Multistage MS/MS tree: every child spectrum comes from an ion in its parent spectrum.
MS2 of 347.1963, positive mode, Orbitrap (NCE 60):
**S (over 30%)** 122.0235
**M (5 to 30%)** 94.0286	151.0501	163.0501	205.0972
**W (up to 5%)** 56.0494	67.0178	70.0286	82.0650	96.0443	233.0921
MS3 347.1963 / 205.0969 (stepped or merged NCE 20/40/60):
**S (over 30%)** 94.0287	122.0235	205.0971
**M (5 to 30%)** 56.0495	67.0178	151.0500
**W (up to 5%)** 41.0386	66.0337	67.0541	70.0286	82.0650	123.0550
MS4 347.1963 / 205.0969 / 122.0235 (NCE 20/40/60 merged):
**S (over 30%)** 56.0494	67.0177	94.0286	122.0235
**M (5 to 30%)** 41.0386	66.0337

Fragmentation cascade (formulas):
C19H27N2O4+, minus C8H14O2 gives C11H13N2O2+, minus C5H9N gives C6H4NO2+
Fragmented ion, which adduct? [M+H]+. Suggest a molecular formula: C19H26N2O4. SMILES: CCOC(=O)C1CCN(C(=O)c2ccnc(OC3CCCC3)c2)CC1.
